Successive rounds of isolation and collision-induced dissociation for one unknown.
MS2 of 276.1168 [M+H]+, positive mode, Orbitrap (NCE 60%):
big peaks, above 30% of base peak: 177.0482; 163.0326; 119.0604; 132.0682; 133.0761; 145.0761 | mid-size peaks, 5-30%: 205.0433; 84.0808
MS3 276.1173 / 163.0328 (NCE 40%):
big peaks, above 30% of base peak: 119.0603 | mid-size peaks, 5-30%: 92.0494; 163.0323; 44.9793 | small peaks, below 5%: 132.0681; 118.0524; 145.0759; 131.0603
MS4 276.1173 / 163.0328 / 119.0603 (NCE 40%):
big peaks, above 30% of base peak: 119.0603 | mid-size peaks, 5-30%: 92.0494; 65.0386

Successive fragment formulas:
C14H18N3OS+, minus C6H11NO gives C8H7N2S+, minus CS gives C7H7N2+
Formula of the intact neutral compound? C14H17N3OS
What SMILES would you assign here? n1(C)c(SCC(=O)N2CC(C)C2)nc2ccccc21
